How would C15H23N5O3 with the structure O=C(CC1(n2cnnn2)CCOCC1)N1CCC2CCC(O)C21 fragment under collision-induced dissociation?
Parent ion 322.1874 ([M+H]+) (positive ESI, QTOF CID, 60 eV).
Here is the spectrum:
         M/Z    Rel. Int.
     77.0391           60
     81.0706           63
     83.0492           19
     84.0532           20
     91.0549          100
     93.0703           57
     97.0646           27
    108.0815           26
    110.0977           23
    126.0925           31
    136.0759           22
    137.0584           15
